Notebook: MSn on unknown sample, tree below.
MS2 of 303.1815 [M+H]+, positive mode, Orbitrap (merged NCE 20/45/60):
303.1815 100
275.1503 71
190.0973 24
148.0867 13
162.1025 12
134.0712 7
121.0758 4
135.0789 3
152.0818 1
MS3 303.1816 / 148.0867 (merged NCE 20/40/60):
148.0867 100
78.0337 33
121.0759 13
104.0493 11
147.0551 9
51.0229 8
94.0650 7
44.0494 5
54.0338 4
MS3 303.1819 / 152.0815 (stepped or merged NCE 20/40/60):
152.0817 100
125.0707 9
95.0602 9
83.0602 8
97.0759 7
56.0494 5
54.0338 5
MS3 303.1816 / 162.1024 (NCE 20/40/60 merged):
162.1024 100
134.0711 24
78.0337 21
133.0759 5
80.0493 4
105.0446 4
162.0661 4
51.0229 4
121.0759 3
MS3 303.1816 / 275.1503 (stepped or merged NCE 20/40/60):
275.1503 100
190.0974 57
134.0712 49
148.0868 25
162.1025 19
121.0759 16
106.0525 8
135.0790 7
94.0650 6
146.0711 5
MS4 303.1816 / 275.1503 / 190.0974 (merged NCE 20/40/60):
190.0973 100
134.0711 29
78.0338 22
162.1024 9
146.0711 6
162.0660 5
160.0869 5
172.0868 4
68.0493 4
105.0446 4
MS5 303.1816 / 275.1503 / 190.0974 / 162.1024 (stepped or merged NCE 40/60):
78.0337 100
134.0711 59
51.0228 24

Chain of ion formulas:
C16H23N4O2+, minus C8H13NO2 gives C8H10N3+
C16H23N4O2+, minus C9H13NO gives C7H10N3O+
C16H23N4O2+, minus C7H11NO2 gives C9H12N3+
C16H23N4O2+, minus C2H4 gives C14H19N4O2+, minus C4H7NO gives C10H12N3O+, minus CO gives C9H12N3+
formula	C16H22N4O2
smiles	O=C(NC1CC1)C1CN(c2cc(C3CCC3)ncn2)CCO1
